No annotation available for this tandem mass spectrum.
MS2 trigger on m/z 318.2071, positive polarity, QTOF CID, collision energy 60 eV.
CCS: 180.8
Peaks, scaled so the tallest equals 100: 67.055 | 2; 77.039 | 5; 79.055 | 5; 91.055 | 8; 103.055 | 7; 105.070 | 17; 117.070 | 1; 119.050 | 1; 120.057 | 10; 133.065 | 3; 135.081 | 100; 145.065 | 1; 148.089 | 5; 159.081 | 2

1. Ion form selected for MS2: [M+H]+
2. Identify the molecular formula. C19H27NO3
3. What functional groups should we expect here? amide; methoxy; benzene ring
4. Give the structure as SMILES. COc1cc(C2(C(=O)NC3CCOCC3)CCCC2)ccc1C
5. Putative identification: 1-(3-methoxy-4-methylphenyl)-N-(oxan-4-yl)cyclopentane-1-carboxamide
